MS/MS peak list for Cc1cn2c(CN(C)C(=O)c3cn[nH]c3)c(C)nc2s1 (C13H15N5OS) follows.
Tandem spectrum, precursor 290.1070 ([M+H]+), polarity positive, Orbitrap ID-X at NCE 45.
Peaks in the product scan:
s (>30%) at m/z 165.0481 95.0237.
m (5-30%) at m/z 153.0481 139.0323 180.0213 166.0561 82.0648 108.0554 155.0636 196.0904.
w (<5%) at m/z 115.0322 189.0212 247.0645 233.0481 290.1086.
